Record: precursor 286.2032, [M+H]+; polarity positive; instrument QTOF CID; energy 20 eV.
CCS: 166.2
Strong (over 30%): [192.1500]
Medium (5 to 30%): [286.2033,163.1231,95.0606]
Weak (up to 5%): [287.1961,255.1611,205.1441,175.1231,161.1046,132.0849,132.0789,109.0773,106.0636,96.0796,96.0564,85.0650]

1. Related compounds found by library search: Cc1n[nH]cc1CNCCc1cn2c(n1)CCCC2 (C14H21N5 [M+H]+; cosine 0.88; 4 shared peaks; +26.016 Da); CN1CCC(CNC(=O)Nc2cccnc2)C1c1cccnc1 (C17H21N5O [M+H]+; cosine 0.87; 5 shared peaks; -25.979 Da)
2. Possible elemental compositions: C16H23N5 (+2.0 ppm), C15H28ClN3 (-4.4 ppm), C10H25F2N5O2 (-6.0 ppm), C15H27NO4 (+6.7 ppm); 6 CHNOPSFCl formulas within 10 ppm
3. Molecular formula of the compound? C16H23N5
4. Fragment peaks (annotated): 255.1611 C15H19N4+, 192.1500 C11H18N3+, 163.1231 C10H15N2+, 95.0606 C5H7N2+
5. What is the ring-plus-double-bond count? 8
6. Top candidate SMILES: Cc1n[nH]cc1CNCC1CCN(C)C1c1cccnc1
